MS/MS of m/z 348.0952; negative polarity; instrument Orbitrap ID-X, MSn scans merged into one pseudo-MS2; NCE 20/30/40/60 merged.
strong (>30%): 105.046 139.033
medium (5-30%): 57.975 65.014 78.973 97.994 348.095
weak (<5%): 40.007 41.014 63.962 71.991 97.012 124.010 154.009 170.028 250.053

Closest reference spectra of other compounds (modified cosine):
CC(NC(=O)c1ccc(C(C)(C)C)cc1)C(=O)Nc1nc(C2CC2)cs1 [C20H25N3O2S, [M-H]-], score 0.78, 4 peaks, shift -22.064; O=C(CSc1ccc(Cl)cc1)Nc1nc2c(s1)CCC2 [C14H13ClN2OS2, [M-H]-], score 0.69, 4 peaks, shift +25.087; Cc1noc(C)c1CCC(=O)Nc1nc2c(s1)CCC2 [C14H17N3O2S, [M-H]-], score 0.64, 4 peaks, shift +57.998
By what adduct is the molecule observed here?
[M-H]-
What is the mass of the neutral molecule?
349.1031
So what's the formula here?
C15H19N5OS2
What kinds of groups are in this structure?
urea; piperidine; thiazole
Structure, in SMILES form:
O=C(Nc1nc(C2CC2)cs1)NC1CCN(c2nccs2)CC1
